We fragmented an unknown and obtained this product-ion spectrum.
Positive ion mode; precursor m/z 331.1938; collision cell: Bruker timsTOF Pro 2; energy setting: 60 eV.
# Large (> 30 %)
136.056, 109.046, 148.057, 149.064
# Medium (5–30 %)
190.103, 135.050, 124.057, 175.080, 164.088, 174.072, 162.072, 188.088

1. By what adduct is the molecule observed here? [M+H]+
2. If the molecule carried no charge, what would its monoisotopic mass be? 330.1856
3. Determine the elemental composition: C18H23FN4O
4. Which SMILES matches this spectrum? COC1CCN(c2ccc(F)cc2CN(C)c2ncccn2)CC1
